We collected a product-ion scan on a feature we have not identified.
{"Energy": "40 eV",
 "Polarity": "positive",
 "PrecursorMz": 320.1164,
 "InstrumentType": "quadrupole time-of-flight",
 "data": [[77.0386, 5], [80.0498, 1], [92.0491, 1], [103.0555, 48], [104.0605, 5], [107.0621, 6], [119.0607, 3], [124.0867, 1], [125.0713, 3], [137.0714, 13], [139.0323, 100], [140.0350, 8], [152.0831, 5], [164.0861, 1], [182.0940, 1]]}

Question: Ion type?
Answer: [M+H]+
Question: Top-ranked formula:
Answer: C16H18ClN3O2
Question: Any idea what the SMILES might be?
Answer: CC(NC(=O)Cn1cc2c(n1)CCOC2)c1ccc(Cl)cc1
